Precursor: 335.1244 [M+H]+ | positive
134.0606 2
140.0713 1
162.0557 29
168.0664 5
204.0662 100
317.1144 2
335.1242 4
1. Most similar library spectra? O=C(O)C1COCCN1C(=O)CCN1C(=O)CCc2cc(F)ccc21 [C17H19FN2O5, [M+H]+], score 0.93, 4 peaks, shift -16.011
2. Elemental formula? C16H18N2O6
3. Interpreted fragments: 204.0662 C11H10NO3+, 168.0664 C8H10NO3+, 162.0557 C9H8NO2+
4. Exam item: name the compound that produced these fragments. 4-[3-(3-oxo-3,4-dihydro-2H-1,4-benzoxazin-4-yl)propanoyl]morpholine-3-carboxylic acid
5. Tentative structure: O=C(O)C1COCCN1C(=O)CCN1C(=O)COc2ccccc21
6. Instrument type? Bruker timsTOF Pro 2
7. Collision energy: 20 eV
8. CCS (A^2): 175.4
